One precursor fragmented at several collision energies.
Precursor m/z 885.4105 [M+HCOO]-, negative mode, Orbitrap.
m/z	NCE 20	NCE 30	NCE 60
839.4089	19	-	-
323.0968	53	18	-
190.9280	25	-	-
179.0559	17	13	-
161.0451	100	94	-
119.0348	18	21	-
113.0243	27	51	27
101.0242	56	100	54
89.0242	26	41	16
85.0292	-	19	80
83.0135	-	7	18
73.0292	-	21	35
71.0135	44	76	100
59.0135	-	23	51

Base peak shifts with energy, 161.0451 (C6H9O5-) first, then 71.0135 (C3H3O2-) at the top of the ramp.
- What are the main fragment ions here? 839.4089 C42H63O17-; 323.0968 C12H19O10-; 179.0559 C6H11O6-; 161.0451 C6H9O5-; 119.0348 C4H7O4-; 113.0243 C5H5O3-; 101.0242 C4H5O3-; 89.0242 C3H5O3-
- Deduce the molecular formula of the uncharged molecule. C42H64O17
- What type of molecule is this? Lipids and lipid-like molecules > Steroids and steroid derivatives > Steroidal glycosides
- Output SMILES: COC1CC(OC2CCC3(C)C(=CCC4C3CCC3(C)C(C5=CC(=O)OC5)CCC43O)C2)OC(C)C1OC1OC(COC2OC(CO)C(O)C(O)C2O)C(O)C(O)C1O
